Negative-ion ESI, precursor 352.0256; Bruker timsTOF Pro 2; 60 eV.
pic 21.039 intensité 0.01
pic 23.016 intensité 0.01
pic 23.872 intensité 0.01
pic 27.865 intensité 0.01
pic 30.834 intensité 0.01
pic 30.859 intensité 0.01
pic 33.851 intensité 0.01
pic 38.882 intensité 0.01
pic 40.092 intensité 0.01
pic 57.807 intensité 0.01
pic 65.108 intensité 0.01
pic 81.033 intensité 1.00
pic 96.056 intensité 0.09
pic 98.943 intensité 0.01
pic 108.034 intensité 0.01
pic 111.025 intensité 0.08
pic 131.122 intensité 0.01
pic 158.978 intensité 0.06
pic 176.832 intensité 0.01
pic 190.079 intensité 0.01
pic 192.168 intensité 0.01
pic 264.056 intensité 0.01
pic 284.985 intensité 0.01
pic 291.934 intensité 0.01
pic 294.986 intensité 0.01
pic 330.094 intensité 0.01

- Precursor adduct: [M-H]-
- Exact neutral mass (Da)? 353.0334
- Which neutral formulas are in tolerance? C15H13Cl2N3O3 (-1.5 ppm), C15H8N5O4P (+4.2 ppm), C14H4FN7O4 (+5.7 ppm); 127 CHNOPSFCl formulas within 10 ppm
- What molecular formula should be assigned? C15H13Cl2N3O3
- Elemental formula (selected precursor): C15H12Cl2N3O3-
- Precursor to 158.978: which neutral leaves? C8H7N3O3
- Key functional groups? carboxylic acid; amide; benzene ring; pyrazole; aryl chloride
- Output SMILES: O=C(O)Cn1ccc(NC(=O)C2CC2c2ccc(Cl)cc2Cl)n1
- Best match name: 2-{3-[2-(2,4-dichlorophenyl)cyclopropaneamido]-1H-pyrazol-1-yl}acetic acid
